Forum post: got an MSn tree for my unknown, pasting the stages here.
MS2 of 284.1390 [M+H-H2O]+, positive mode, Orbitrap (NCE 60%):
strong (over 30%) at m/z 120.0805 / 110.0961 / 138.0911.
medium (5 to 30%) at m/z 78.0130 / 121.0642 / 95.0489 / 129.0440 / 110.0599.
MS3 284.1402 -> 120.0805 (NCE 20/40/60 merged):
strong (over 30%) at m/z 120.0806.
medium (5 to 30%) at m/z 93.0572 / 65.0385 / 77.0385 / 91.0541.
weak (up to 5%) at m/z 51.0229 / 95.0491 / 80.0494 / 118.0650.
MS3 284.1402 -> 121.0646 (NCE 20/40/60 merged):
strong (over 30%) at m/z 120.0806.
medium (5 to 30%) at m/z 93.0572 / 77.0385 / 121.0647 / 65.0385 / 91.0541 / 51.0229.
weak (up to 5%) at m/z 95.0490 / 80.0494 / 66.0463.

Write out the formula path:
C16H18N3O2+ -(C8H8N2O2)-> C8H10N+
C16H18N3O2+ -(C8H9N3O)-> C8H9O+
1. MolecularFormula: C16H19N3O3
2. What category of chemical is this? Organoheterocyclic compounds > Diazanaphthalenes
3. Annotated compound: Febrifugine
4. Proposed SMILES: O=C(CC1NCCCC1O)Cn1cnc2ccccc2c1=O
5. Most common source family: Hydrangeaceae
